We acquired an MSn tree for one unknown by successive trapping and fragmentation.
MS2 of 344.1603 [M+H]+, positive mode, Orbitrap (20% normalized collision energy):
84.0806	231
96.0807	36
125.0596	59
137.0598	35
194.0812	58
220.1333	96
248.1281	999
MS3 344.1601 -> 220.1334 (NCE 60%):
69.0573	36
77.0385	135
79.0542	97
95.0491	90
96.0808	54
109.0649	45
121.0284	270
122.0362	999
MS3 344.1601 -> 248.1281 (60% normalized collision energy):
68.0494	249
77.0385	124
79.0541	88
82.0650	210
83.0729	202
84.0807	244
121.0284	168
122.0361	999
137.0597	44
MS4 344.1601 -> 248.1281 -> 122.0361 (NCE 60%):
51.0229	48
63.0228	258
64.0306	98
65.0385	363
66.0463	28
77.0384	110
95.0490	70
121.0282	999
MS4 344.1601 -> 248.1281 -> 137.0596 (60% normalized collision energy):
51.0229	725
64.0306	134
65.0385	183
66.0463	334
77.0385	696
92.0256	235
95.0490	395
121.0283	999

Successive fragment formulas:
C18H22N3O4+ -(C5H4N2O2)-> C13H18NO2+
C18H22N3O4+ -(C4H4N2O)-> C14H18NO3+ -(C7H12NO)-> C7H6O2+
C18H22N3O4+ -(C4H4N2O)-> C14H18NO3+ -(C6H9NO)-> C8H9O2+
formula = C18H21N3O4
smiles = COc1ccccc1OCC(=O)N1CCCC(Oc2ncccn2)C1
